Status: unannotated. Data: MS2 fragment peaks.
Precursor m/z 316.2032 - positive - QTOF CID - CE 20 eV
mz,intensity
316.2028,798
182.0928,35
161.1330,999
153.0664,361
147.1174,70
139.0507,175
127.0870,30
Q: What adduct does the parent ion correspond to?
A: [M+H]+
Q: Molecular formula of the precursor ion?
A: C18H26N3O2+
Q: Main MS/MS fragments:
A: 182.0928 C8H12N3O2+, 153.0664 C7H9N2O2+, 147.1174 C11H15+, 139.0507 C6H7N2O2+
Q: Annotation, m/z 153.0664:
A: C7H9N2O2+
Q: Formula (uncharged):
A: C18H25N3O2
Q: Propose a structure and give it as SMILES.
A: COc1c(C(=O)NCCc2c(C)cc(C)cc2C)c(C)nn1C
